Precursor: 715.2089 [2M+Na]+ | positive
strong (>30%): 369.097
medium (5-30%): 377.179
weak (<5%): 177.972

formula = C16H18N4O3S
smiles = C1CN(C)C(=O)c2cc(NS(=O)(=O)c3ccc4c(c3)CCC4)nn21
instrument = Bruker timsTOF Pro 2
collision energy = 40 eV
ccs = 266.6
